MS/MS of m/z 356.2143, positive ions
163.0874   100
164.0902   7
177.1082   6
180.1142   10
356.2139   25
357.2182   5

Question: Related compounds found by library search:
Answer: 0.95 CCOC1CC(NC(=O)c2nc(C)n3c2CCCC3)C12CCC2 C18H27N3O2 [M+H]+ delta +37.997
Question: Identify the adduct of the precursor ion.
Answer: [M+H]+
Question: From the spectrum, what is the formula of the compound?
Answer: C21H26FN3O
Question: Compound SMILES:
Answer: C1CC1(NC(=O)c1cc(C2CC2)n(CC)n1)C(C)(C)c1ccc(F)cc1
Question: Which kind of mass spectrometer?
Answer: Bruker timsTOF Pro 2
Question: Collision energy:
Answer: 20 eV
Question: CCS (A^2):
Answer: 185.4
